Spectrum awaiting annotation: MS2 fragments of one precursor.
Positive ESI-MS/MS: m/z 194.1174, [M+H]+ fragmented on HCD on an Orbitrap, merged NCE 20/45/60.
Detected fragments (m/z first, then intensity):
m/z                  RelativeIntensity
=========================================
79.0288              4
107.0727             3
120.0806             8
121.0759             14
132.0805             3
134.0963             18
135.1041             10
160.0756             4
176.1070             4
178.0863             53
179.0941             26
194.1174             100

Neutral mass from [M+H]+: 194.1174 - 1.0073 = 193.1101 Da.
For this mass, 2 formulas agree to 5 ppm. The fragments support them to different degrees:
C11H15NO2 -0.8 ppm, 85%
C6H16ClN5 +3.6 ppm, 0%
Discriminating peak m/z 134.0963: C11H15NO2 explains as C9H12N+; C6H16ClN5 has no candidate.
Formula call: C11H15NO2 | -0.8 ppm | RDBE 5
Candidate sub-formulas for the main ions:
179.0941 C10H13NO2+, loss of a methyl radical (CH3)
178.0863 C10H12NO2+, loss of CH4
176.1070 C11H14NO+, loss of water (H2O)
160.0756 C10H10NO+, loss of CH6O
135.1041 C9H13N+, loss of C2H3O2
134.0963 C9H12N+, loss of C2H4O2
120.0806 C8H10N+, loss of C3H6O2
Substructure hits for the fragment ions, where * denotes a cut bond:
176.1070 *C(=O)c1ccc(C(C)C)nc1CC
120.0806 *c1ccc(C(C)C)nc1*
Assigned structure c1(CC)nc(C(C)C)ccc1C(=O)O; molecular formula C11H15NO2.
